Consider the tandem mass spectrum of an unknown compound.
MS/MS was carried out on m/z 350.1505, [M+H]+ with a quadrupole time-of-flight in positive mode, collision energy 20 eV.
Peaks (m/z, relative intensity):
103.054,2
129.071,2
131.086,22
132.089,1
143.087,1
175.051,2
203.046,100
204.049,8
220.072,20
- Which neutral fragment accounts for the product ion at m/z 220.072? C10H10
- Formula: C20H19N3O3
- What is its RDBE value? 13
- SMILES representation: O=C(Cn1[nH]c(=O)c2ccccc2c1=O)NC1(c2ccccc2)CCC1
